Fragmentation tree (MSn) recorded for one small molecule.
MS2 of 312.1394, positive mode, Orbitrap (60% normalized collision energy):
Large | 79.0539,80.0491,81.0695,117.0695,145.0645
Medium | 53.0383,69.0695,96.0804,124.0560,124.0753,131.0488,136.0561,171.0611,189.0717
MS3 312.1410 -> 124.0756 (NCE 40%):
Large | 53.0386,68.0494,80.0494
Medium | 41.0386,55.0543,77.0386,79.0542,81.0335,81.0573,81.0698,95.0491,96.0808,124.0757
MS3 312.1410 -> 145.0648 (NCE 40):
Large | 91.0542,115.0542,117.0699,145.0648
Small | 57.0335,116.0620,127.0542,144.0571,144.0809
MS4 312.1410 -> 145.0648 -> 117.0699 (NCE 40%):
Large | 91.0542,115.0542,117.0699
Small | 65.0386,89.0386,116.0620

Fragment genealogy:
C17H19BNO4+ -(C10H9BO3)-> C7H10NO+
C17H19BNO4+ -(C7H10BNO3)-> C10H9O+ -(CO)-> C9H9+
{"adduct": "[M+H-H2O]+", "formula": "C17H20BNO5", "smiles": "O=C(NC(Cc1coc2ccccc12)B(O)O)C1CC2CCC1O2"}
